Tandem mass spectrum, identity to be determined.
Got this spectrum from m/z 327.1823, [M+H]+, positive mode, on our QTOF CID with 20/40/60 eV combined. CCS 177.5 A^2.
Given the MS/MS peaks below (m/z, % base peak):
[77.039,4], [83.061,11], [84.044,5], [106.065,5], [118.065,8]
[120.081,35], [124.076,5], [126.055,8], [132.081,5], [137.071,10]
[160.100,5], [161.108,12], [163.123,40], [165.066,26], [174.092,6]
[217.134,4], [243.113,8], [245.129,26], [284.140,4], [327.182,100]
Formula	C18H22N4O2
Smiles	c1cccc(N2CCN(C(=O)CCc3nc(C4CC4)no3)CC2)c1
Name	3-(3-cyclopropyl-1,2,4-oxadiazol-5-yl)-1-(4-phenylpiperazin-1-yl)propan-1-one
